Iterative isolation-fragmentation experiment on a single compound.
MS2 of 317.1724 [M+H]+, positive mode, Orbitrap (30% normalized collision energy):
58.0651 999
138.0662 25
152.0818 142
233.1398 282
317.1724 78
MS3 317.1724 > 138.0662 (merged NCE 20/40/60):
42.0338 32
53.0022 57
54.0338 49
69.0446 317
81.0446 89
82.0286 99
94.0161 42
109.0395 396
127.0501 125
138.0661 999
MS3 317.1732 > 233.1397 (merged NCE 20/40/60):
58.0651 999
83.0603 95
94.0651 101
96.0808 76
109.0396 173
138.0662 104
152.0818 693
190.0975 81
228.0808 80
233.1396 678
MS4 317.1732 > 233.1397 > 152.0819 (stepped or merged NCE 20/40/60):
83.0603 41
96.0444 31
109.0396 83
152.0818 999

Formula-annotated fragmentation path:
C15H21N6O2+ -(C9H13N3O)-> C6H8N3O+
C15H21N6O2+ -(C3H4N2O)-> C12H17N4O+ -(C5H7N)-> C7H10N3O+
1. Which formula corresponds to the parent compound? C15H20N6O2
2. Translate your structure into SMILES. COc1ccnc(N2CC3CN(Cc4nc(C)no4)CC3C2)n1
